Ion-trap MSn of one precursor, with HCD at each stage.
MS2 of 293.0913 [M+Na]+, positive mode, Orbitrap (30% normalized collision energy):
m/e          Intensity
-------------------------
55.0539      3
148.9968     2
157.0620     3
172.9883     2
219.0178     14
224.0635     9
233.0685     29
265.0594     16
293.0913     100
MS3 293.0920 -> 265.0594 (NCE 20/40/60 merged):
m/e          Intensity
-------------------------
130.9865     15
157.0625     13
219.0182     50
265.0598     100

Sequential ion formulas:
C13H19NaO4P+ -(C2H4)-> C11H15NaO4P+
What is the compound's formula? C13H19O4P
Compound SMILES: CCOP(=O)(OCC)C(C)C(=O)c1ccccc1
